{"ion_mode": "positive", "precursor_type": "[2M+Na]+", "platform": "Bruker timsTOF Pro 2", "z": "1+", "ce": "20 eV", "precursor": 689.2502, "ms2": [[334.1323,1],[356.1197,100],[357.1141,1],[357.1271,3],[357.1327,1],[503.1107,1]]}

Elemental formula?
C14H18F3N3O3
Note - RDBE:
6
